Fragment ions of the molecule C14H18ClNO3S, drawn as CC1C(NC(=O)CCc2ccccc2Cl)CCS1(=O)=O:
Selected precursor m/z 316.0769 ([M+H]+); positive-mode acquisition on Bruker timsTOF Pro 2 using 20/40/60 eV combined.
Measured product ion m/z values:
strong, above 30% of base peak: 103.0547 [C8H7+]; 139.0312 [C8H8Cl+]. medium, 5-30%: 77.0393 [C6H5+]; 125.0157 [C7H6Cl+]; 150.0587 [C5H12NO2S+]; 167.0264 [C9H8ClO+]; 316.0774 [C14H19ClNO3S+].
